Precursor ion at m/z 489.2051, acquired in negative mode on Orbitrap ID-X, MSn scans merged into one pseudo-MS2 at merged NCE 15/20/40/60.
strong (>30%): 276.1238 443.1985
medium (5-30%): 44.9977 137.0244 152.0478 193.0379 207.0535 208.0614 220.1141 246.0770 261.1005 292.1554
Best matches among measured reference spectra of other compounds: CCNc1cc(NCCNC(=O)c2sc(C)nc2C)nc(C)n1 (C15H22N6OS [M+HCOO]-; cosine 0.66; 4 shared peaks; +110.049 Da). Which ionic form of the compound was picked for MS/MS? [M+HCOO]-. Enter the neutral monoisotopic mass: 444.2061. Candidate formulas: C15H32N4O11 (+0.3 ppm), C24H29FN2O5 (+1.9 ppm), C23H34ClFO5 (-2.2 ppm), C24H32N2O4S (-3.1 ppm), C20H33F4O4P (+3.7 ppm); 77 CHNOPSFCl formulas within 5 ppm. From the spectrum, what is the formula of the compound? C24H29FN2O5. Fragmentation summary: 443.1985 C24H28FN2O5-; 292.1554 C16H22NO4-; 276.1238 C15H18NO4-; 261.1005 C14H15NO4-; 220.1141 C13H15FNO-; 208.0614 C10H10NO4-; 193.0379 C9H7NO4-; 152.0478 C8H8O3-. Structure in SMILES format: COc1cc(C(=O)N2CCCC(C)(C(=O)NCc3ccc(F)cc3)C2)cc(OC)c1OC.
